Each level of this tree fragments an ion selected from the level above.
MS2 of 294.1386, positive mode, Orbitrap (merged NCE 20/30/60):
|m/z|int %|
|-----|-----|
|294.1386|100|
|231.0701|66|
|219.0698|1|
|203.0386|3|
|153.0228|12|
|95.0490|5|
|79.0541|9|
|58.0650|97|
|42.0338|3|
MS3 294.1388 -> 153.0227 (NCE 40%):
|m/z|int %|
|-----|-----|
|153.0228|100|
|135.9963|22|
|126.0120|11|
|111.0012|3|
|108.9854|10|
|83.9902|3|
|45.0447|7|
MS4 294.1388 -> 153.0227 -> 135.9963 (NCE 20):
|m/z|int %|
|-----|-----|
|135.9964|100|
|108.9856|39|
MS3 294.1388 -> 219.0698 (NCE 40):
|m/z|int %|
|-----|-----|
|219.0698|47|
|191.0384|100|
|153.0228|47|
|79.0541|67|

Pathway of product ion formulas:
C13H20N5OS+ -(C8H15NO)-> C5H5N4S+ -(H3N)-> C5H2N3S+
C13H20N5OS+ -(C3H9NO)-> C10H11N4S+
Determine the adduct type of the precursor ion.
[M+H]+
Empirical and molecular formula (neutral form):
C13H19N5OS
Annotation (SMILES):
c12ncnc(N3CCCC(O)(CN(C)C)C3)c1ncs2
What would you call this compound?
3-[(dimethylamino)methyl]-1-{[1,3]thiazolo[5,4-d]pyrimidin-7-yl}piperidin-3-ol
